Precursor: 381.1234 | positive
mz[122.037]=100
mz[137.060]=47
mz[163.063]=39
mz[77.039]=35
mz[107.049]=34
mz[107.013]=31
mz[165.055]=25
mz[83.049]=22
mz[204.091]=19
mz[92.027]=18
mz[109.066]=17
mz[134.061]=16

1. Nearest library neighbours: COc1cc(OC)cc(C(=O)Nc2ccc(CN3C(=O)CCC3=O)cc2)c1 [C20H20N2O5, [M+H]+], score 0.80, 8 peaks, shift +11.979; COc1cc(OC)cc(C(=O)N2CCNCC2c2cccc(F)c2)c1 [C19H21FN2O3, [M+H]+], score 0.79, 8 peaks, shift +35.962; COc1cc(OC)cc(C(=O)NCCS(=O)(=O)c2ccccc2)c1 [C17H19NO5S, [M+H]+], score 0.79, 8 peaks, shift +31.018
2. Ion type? [M+H]+
3. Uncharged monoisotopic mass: 380.1154
4. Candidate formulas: C16H20N4O5S (+1.8 ppm), C17H13FN8O2 (+4.1 ppm), C15H23F2N2O3PS (+6.9 ppm); 148 CHNOPSFCl formulas within 10 ppm
5. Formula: C16H20N4O5S
6. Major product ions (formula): 137.060 C8H9O2+; 107.049 C7H7O+; 107.013 C6H3O2+; 83.049 C5H7O+; 77.039 C6H5+
7. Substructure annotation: amide, imide, methoxy, urea, thioether, benzene ring
8. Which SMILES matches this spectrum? COc1cc(OC)cc(-c2nnc(SC(C(=O)NC(N)=O)C(C)C)o2)c1
9. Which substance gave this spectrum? (2-{[5-(3,5-dimethoxyphenyl)-1,3,4-oxadiazol-2-yl]sulfanyl}-3-methylbutanoyl)urea
10. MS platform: Bruker timsTOF Pro 2
11. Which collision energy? 60 eV
12. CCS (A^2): 194.8
